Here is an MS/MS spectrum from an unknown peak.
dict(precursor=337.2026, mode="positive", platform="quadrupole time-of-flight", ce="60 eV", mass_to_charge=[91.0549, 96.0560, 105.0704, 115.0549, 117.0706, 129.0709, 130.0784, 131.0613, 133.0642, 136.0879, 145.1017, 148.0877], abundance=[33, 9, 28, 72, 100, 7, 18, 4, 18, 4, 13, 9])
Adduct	[M+H]+
Formula	C20H24N4O
Smiles	Cc1ccccc1C1(C(=O)N2CCCC2c2ccc(N)nn2)CCC1
Name	6-{1-[1-(2-methylphenyl)cyclobutanecarbonyl]pyrrolidin-2-yl}pyridazin-3-amine
